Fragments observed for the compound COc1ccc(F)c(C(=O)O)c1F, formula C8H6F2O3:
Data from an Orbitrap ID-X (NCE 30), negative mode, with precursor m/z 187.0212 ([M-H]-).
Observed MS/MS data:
123.0255 74
128.0082 56
143.0318 100
